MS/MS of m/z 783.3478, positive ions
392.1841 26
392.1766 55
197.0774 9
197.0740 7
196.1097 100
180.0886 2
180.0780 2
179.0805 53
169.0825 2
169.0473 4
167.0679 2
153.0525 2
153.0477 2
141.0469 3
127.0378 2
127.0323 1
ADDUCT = [2M+H]+
NEUTRAL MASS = 391.1707
FORMULA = C20H23F2N3O3
RDBE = 10
SMILES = CC1Cc2c(C(=O)NC3(c4ccc(F)cc4F)CCOCC3)n[nH]c2C(C)O1
NAME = rac-(5R,7S)-N-[4-(2,4-difluorophenyl)oxan-4-yl]-5,7-dimethyl-1H,4H,5H,7H-pyrano[3,4-c]pyrazole-3-carboxamide
INSTRUMENT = Bruker timsTOF Pro 2
COLLISION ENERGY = 20/40/60 eV combined
CCS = 283.3
